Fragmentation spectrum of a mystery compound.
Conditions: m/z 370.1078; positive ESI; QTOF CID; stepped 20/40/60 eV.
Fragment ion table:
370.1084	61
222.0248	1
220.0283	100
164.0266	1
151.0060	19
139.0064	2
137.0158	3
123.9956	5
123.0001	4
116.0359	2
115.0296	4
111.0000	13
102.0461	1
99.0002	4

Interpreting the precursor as [M+H]+ gives M = 370.1078 - 1.0073, i.e. 369.1005 Da.
Got 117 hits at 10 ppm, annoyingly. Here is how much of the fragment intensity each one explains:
C15H17ClFN5O3 +0.3 ppm, 99%
C14H17FN5O4P +0.8 ppm, 99%
C16H21ClN3O3P -1.0 ppm, 98%
C13H13F2N7O4 +2.2 ppm, 99%
C18H16ClN5O2 +3.4 ppm, 98%
Tied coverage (C18H16ClN5O2 / C13H13F2N7O4). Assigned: C18H16ClN5O2 | +3.4 ppm | RDBE 13
Candidate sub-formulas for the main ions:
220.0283 C10H7ClN3O+, loss of C8H10N2O
115.0296 C7H3N2+, loss of C11H14ClN3O2
111.0000 C6H4Cl+, loss of C12H13N5O2
Solution: 2-(3-chlorophenyl)-4-methyl-5-{7-methyl-1H,2H,3H-pyrido[2,3-b][1,4]oxazine-1-carbonyl}-2H-1,2,3-triazole (C18H16ClN5O2), SMILES c1ccc(Cl)cc1-n1nc(C)c(C(=O)N2CCOc3ncc(C)cc32)n1.
